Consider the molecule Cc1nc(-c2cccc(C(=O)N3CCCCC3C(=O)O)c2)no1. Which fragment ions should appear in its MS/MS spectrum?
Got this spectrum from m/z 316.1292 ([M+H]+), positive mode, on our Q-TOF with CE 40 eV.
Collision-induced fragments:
n,Product m/z,Rel. Int.
1,84.0814,27
2,90.0342,24
3,117.0454,247
4,159.0561,240
5,187.0510,999
